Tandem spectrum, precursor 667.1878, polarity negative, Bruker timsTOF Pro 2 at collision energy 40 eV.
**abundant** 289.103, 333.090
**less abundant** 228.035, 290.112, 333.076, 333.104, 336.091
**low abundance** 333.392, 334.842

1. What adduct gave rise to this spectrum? [2M-H]-
2. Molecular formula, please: C16H18N2O4S
3. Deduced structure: c1cc(S(=O)(=O)NCCc2ccccn2)cc(C(=O)O)c1CC
